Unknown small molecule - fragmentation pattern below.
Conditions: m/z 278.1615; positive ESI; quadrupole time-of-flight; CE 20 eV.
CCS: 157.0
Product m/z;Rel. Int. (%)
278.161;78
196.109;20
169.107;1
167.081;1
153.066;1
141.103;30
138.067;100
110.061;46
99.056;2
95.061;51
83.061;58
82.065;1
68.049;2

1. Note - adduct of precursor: [M+H]+
2. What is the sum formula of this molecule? C13H19N5O2
3. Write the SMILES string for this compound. Cc1noc(C)c1CN(C)C(=O)NCc1cnn(C)c1
